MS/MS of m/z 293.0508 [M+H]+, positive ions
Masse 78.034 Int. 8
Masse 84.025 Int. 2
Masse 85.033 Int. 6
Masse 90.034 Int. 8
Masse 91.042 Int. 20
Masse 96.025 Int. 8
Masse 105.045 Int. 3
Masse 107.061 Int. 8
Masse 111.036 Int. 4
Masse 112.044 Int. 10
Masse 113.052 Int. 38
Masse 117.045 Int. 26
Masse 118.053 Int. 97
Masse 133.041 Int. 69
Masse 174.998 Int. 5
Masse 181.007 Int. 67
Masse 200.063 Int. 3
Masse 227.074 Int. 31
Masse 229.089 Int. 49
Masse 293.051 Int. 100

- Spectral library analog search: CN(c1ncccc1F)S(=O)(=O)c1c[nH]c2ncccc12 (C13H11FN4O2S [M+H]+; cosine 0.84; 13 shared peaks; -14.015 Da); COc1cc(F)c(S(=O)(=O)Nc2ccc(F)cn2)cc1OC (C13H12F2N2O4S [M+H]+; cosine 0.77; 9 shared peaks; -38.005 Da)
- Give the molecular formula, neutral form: C12H9FN4O2S
- Formula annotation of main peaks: 181.007 C7H5N2O2S+, 118.053 C7H6N2+, 113.052 C5H6FN2+, 96.025 C5H3FN+, 78.034 C5H4N+
- What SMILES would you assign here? O=S(=O)(Nc1ccc(F)cn1)c1c[nH]c2ncccc12
- Any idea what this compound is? N-(5-fluoropyridin-2-yl)-1H-pyrrolo[2,3-b]pyridine-3-sulfonamide
- Instrument: Bruker timsTOF Pro 2
- Energy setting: stepped 20/40/60 eV
- CCS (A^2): 163.8
